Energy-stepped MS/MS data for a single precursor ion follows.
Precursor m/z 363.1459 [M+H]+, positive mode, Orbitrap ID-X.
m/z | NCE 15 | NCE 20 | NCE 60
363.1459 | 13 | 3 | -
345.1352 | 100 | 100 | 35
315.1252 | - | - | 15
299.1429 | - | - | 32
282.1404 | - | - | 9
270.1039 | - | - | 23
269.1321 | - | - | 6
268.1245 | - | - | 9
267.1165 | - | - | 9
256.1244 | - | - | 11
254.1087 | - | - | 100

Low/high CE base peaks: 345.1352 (C17H18FN4O3+) / 254.1087 (C15H13FN3+).
Fragments	345.1352 C17H18FN4O3+; 315.1252 C16H16FN4O2+; 299.1429 C17H18FN3O+; 270.1039 C15H13FN3O+; 256.1244 C15H15FN3+; 254.1087 C15H13FN3+
Formula	C17H19FN4O4
Smiles	CC(C)(O)c1ncc(-c2cc([N+](=O)[O-])c(N)c(C3CCCO3)c2F)cn1
